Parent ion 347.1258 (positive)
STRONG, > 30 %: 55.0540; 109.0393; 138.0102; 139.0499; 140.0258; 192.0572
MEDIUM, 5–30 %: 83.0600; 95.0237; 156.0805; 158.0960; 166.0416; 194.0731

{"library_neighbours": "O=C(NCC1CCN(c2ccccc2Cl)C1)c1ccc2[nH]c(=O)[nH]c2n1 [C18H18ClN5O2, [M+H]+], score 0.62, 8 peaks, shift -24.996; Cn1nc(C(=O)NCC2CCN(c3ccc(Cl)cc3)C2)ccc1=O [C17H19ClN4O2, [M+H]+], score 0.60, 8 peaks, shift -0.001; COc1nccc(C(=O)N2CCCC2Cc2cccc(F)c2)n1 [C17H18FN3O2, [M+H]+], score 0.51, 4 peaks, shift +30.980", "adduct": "[M+H]+", "neutral_mass": "346.1197", "formula": "C17H19ClN4O2", "fragments": "192.0572 C11H11ClN+; 140.0258 C7H7ClN+; 109.0393 C5H5N2O+", "smiles": "c1(Cl)ccc(N2CCC(CNC(=O)c3ccnc(OC)n3)C2)cc1", "instrument": "Orbitrap ID-X", "collision_energy": "NCE 60"}
